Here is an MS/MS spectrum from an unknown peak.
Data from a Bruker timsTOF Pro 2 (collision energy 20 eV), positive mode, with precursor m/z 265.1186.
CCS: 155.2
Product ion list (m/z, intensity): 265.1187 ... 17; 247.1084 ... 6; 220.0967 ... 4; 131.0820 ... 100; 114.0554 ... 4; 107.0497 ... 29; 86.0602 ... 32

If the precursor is [M+H]+, then M = 265.1186 - 1.0073 = 264.1113 Da.
For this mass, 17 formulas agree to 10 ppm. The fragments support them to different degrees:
C13H16N2O4 +1.2 ppm, 100%
C8H17ClN6O2 +4.4 ppm, 83%
C7H17N6O3P +5.1 ppm, 100%
Tie-break: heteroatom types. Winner C13H16N2O4 (+1.2 ppm, RDBE 7); runner-up C7H17N6O3P needs more element kinds.
My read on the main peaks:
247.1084 C13H15N2O3+, loss of water (H2O)
220.0967 C12H14NO3+, loss of formamide (or NH3 + CO) (CH3NO)
131.0820 C5H11N2O2+, loss of C8H6O2
114.0554 C5H8NO2+, loss of C8H9NO2
107.0497 C7H7O+, loss of C6H10N2O3
86.0602 C4H8NO+, loss of C9H9NO3
Fragment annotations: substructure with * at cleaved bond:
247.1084 *c1ccccc1CC(=O)N1CCOC(C(N)=O)C1
220.0967 *C1CN(C(=O)Cc2ccccc2O)CCO1
131.0820 *N1CCOC(C(N)=O)C1
107.0497 *Cc1ccccc1O
Verdict: NC(=O)C1CN(C(=O)Cc2ccccc2O)CCO1 (formula C13H16N2O4).
